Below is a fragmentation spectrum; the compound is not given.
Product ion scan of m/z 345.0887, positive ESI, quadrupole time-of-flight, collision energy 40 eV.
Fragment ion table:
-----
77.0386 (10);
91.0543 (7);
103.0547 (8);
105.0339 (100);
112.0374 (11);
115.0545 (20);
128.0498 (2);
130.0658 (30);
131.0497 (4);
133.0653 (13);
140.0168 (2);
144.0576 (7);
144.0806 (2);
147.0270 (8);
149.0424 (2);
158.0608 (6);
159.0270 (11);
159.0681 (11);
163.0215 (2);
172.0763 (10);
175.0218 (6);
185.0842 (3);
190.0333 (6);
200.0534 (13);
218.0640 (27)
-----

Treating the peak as [M+H]+ leaves a neutral of 345.0887 - 1.0073 = 344.0814 Da.
With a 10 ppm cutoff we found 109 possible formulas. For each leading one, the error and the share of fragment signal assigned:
C14H14F2N2O6 -1.7 ppm, 100%
C15H15F3N2O2S +2.3 ppm, 100%
C13H12N8O2S +3.0 ppm, 100%
C10H11ClF2N10 -3.1 ppm, 100%
The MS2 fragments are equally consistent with C15H15F3N2O2S and with C14H14F2N2O6; C15H15F3N2O2S is the formula (+2.3 ppm, RDBE 8).
Top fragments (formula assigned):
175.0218 C10H7OS+, loss of C5H9F3N2O
159.0681 C10H9NO+, loss of C5H7F3NOS
112.0374 C3H5F3N+, loss of C12H11NO2S
77.0386 C6H5+, loss of C9H11F3N2O2S; phenyl
Record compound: 2-{[(5-phenyl-1,2-oxazol-3-yl)methyl]sulfanyl}-N-(2,2,2-trifluoroethyl)propanamide [C15H15F3N2O2S] CC(SCc1cc(-c2ccccc2)on1)C(=O)NCC(F)(F)F
